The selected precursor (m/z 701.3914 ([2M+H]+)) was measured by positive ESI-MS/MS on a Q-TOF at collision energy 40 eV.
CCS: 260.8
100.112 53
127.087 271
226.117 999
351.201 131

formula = C15H25F3N4O2
fragments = 226.117 C8H15F3N3O+, 127.087 C6H11N2O+, 100.112 C6H14N+
smiles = O=C(NC1CCCCC1)NC1CCN(C(=O)NCC(F)(F)F)CC1
